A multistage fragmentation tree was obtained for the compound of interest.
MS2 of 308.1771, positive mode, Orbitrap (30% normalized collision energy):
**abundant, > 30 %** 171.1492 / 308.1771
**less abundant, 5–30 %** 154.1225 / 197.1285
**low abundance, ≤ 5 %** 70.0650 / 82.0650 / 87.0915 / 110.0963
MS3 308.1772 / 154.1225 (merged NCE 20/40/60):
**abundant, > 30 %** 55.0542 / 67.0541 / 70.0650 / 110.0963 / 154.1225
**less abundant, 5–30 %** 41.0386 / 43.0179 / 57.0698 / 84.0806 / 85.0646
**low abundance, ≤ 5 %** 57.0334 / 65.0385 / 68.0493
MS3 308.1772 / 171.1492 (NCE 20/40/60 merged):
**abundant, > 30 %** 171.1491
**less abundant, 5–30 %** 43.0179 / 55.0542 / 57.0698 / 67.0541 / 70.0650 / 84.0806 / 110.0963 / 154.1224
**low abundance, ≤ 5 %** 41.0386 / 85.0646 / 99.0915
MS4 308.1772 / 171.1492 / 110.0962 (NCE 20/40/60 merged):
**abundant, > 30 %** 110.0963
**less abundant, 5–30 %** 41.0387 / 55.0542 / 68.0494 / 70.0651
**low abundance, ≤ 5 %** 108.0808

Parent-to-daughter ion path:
C16H23FN3O2+, minus C7H7FN2O gives C9H16NO+
C16H23FN3O2+, minus C7H4FNO gives C9H19N2O+, minus C2H7NO gives C7H12N+
Ion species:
[M+H]+
Based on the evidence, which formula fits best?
C16H22FN3O2
Compound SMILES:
O=C(Nc1ccccc1F)NC1CCN(C2CCOCC2)C1
